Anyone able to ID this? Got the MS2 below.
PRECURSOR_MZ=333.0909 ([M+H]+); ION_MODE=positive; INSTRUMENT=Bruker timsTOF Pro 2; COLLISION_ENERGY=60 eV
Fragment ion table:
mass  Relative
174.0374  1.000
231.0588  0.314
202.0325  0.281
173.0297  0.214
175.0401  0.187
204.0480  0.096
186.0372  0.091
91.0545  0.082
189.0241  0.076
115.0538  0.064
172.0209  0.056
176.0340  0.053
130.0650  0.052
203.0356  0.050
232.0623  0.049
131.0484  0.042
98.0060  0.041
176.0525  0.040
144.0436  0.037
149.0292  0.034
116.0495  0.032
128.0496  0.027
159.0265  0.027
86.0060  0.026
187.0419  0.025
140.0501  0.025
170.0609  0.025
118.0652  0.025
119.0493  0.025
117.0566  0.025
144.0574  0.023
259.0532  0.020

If [M+H]+ is correct, the neutral compound is 333.0909 - 1.0073 = 332.0836 Da.
Accurate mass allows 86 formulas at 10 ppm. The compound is C16H16N2O4S (+1.6 ppm, 10 rings plus double bonds).
Observed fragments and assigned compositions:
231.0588 C12H11N2OS+, loss of C4H6O3
204.0480 C11H10NOS+, loss of C5H7NO3
202.0325 C11H8NOS+, loss of C5H9NO3
174.0374 C10H8NS+, loss of C6H9NO4
173.0297 C10H7NS+, loss of C6H10NO4
Which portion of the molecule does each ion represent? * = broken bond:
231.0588 *NC(=O)c1cnc(C=Cc2cccc(*)c2)s1
204.0480 *Oc1cccc(C=Cc2ncc(*)s2)c1
202.0325 *Oc1cccc(C=Cc2ncc(*)s2)c1
Assigned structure c1(C=Cc2ncc(C(=O)NC)s2)cccc(OC(C)C(=O)O)c1; molecular formula C16H16N2O4S.
